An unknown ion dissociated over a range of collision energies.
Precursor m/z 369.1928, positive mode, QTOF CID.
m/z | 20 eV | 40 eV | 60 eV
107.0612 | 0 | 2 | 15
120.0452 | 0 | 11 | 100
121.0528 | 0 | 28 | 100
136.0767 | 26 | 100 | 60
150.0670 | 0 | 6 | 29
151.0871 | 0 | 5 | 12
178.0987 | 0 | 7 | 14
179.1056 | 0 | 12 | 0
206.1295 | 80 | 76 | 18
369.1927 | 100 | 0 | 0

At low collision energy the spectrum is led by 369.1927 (C20H25N4O3+); at high energy, 120.0452 (C7H6NO+) takes over.
Adduct: [M+H]+
Formula: C20H24N4O3
Smiles: CCn1cnc2c(c1=O)CCN(C1CCN(c3ccccc3OC)C1=O)C2
